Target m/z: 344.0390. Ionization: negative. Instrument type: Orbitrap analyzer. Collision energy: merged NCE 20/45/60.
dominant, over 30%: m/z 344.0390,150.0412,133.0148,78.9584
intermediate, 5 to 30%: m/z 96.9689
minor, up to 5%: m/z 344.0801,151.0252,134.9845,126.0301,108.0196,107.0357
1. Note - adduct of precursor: [M-H]-
2. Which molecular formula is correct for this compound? C10H12N5O7P
3. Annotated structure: NC1=NC(=O)C2N=CN(C3OC4COP(=O)(O)OC4C3O)C2=N1
